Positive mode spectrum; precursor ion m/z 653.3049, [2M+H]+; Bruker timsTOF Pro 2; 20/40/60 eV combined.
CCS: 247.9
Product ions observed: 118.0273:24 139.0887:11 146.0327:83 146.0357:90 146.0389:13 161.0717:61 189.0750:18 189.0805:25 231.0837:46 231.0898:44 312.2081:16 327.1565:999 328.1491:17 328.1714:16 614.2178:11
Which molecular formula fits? C16H18N6O2
What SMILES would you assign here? c1cc(C(=O)N2CCOCC2c2c(C)n[nH]c2C)cc2nn[nH]c12
Which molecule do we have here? 5-[3-(3,5-dimethyl-1H-pyrazol-4-yl)morpholine-4-carbonyl]-1H-1,2,3-benzotriazole
